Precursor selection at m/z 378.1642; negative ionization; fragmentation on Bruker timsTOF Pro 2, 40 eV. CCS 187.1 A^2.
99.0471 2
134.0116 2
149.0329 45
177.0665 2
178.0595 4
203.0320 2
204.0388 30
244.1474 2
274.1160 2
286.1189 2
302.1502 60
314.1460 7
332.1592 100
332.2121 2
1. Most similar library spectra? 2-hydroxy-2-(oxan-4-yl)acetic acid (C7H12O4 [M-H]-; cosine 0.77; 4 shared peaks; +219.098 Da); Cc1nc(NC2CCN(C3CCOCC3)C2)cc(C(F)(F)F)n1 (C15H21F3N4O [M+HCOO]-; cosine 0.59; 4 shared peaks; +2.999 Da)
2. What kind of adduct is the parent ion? [M+HCOO]-
3. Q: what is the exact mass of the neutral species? 333.1664
4. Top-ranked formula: C15H22F3N3O2
5. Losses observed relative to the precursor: CH2O2 (formic acid from the adduct) to 332.1592
6. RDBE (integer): 5
7. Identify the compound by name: N-{[1-methyl-3-(trifluoromethyl)-1H-pyrazol-4-yl]methyl}-2-(propan-2-yl)oxane-3-carboxamide
8. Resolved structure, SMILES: n1(C)cc(CNC(=O)C2CCCOC2C(C)C)c(C(F)(F)F)n1
